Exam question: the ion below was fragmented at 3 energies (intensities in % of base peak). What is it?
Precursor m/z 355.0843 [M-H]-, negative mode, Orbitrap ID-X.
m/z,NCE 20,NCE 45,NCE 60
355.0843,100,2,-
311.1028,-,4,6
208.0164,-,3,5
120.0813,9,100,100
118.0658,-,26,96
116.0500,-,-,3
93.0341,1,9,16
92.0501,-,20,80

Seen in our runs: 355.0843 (C19H16ClN2O3-) tops the low-energy scan, 120.0813 (C8H10N-) tops the high-energy scan.
Question: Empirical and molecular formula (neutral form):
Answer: C19H17ClN2O3
Question: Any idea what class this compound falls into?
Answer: Anilides
Question: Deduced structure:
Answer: CCN(C(=O)c1c(O)c2c(Cl)cccc2n(C)c1=O)c1ccccc1
Question: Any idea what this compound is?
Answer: Laquinimod
